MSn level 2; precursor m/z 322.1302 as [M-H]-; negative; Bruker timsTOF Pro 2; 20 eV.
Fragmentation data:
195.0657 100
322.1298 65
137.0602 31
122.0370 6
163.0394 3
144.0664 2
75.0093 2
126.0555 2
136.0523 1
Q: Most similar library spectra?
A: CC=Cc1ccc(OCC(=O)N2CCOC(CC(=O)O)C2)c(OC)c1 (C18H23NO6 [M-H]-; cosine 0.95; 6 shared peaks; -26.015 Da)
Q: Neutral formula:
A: C16H21NO6
Q: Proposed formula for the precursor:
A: C16H20NO6-
Q: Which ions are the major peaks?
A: 163.0394 C9H7O3-, 137.0602 C8H9O2-, 122.0370 C7H6O2-
Q: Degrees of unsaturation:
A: 7
Q: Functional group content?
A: carboxylic acid, amide, methoxy, benzene ring, morpholine
Q: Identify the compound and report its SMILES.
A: COc1cc(C)ccc1OCC(=O)N1CCOC(CC(=O)O)C1
